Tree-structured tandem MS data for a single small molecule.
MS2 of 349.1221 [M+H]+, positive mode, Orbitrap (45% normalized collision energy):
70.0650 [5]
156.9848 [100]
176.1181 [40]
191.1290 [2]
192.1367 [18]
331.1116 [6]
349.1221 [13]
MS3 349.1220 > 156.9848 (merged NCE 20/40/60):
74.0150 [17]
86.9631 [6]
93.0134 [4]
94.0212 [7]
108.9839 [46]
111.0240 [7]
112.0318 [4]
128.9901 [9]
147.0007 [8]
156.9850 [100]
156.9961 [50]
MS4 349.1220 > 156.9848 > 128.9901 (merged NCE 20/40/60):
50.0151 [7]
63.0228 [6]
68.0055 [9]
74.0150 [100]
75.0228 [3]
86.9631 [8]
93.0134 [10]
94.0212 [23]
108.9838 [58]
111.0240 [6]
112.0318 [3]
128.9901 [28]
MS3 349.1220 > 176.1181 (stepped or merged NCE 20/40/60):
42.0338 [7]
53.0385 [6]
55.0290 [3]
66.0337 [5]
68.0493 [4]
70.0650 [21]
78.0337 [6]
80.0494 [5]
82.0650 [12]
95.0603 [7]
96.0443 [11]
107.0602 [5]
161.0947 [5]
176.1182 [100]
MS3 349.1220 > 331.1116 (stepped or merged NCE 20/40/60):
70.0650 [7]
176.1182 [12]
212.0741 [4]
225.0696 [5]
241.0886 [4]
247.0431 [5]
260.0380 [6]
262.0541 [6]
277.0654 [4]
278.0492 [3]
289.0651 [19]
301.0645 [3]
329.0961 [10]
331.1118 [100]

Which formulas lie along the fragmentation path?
C17H19ClFN4O+ -(C10H16N4)-> C7H3ClFO+ -(CO)-> C6H3ClF+
C17H19ClFN4O+ -(C7H5ClFNO)-> C10H14N3+
C17H19ClFN4O+ -(H2O)-> C17H17ClFN4+
Q: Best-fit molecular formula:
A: C17H18ClFN4O
Q: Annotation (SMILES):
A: Cc1cc(CNC(=O)c2ccc(F)cc2Cl)nc(N2CCCC2)n1
